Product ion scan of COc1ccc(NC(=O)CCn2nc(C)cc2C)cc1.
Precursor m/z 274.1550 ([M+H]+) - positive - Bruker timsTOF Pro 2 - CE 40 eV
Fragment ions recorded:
Tall [> 30 %]: 97.076 124.076 178.087
Medium [5–30 %]: 109.076 122.060 133.066 136.076 146.061 150.092 151.088 160.076 163.063
